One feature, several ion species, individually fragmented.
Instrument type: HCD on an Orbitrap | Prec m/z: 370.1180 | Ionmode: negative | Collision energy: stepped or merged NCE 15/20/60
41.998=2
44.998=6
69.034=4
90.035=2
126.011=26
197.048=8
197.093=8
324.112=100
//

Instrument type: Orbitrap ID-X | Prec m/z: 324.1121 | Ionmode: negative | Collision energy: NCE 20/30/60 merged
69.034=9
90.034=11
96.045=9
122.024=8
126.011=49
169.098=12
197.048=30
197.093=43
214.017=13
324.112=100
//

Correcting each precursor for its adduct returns 325.1198 from 370.1180 as [M+HCOO]-; 325.1194 from 324.1121 as [M-H]-.
Question: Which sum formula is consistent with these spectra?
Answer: C15H20ClN3O3
Question: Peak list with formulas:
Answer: from the [M+HCOO]- precursor, 324.112 C15H19ClN3O3-; 197.093 C9H13N2O3-; 197.048 C9H10ClN2O-; 126.011 C6H5ClN-; 69.034 C4H5O-
Question: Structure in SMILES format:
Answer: CC(C(=O)Nc1ccccc1Cl)N1CCC(O)(C(N)=O)CC1
